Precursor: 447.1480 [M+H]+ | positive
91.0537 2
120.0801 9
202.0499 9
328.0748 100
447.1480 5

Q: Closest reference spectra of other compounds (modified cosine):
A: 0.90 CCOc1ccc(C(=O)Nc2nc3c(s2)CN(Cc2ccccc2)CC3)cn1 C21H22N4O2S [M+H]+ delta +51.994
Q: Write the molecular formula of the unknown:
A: C24H22N4O3S
Q: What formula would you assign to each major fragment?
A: 328.0748 C16H14N3O3S+; 202.0499 C11H8NO3+; 120.0801 C8H10N+
Q: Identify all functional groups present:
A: amide; imide; tertiary amine; benzene ring; thiazole
Q: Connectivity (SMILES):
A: O=C(Nc1nc2c(s1)CN(Cc1ccccc1)CC2)c1cccc(N2C(=O)CCC2=O)c1
Q: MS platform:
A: Orbitrap ID-X
Q: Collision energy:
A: 20% (normalized)
